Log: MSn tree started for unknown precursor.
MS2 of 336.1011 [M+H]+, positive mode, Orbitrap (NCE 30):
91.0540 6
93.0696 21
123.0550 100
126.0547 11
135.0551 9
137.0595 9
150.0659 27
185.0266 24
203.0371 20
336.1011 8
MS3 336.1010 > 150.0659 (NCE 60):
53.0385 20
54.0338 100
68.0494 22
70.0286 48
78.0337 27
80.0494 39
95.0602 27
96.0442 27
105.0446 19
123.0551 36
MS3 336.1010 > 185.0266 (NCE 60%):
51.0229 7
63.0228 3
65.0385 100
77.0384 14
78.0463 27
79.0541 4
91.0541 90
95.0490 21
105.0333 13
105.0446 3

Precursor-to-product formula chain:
C15H18N3O4S+ -(C8H10O3S)-> C7H8N3O+
C15H18N3O4S+ -(C7H9N3O)-> C8H9O3S+
Formula:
C15H17N3O4S
Identify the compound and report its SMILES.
COc1ccc(C)cc1S(=O)(=O)N1CCc2nc[nH]c(=O)c2C1
